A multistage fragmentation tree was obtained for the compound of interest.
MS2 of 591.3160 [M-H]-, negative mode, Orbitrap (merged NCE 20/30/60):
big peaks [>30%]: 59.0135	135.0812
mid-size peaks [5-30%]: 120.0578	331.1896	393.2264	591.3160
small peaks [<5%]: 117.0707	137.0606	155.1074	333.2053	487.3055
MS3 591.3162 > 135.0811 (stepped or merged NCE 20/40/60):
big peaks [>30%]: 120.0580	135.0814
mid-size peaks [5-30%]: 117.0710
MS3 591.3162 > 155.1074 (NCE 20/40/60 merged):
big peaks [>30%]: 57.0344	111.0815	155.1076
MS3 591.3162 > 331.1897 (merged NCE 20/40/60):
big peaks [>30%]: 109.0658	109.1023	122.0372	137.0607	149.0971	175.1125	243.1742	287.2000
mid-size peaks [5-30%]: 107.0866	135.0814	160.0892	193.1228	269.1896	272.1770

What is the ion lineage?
C32H47O10- -(C23H36O9)-> C9H11O-
C32H47O10- -(C23H32O8)-> C9H15O2-
C32H47O10- -(C12H20O6)-> C20H27O4-
Q: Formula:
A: C32H48O10
Q: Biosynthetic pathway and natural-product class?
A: Terpenoids > Triterpenoids > Cucurbitane triterpenoids
Q: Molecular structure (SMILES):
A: CC(=O)OC(C)(C)CCC(=O)C(C)(O)C1C(O)CC2(C)C3CC=C(C(C)(C)C(=O)O)C(CC(=O)O)C3(C)C(=O)CC12C
Q: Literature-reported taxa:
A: Trichosanthes cucumeroides
